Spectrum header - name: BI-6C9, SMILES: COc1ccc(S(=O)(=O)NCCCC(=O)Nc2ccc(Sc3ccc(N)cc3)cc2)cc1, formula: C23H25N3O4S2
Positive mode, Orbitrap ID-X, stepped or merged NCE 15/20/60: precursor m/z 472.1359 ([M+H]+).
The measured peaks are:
77.0385 11
79.0542 6
92.0257 11
95.0491 31
105.0447 5
107.0492 5
123.0441 34
124.0216 49
125.0597 42
135.0553 39
171.0113 87
215.0641 13
217.0799 57
256.0642 100
285.1063 10
472.1367 5
